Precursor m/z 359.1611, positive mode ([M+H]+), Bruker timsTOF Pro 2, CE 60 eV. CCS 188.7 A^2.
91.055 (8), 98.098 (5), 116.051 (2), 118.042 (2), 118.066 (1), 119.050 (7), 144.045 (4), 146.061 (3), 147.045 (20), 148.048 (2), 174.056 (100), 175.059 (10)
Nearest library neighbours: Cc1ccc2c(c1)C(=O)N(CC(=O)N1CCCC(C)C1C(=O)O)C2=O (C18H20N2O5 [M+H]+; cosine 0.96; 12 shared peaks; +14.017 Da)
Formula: C19H22N2O5
Determine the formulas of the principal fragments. 174.056 C10H8NO2+; 147.045 C9H7O2+; 144.045 C9H6NO+; 119.050 C8H7O+; 98.098 C6H12N+; 91.055 C7H7+
Elucidated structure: Cc1ccc2c(c1)C(=O)N(CCC(=O)NC1(C(=O)O)CCCCC1)C2=O
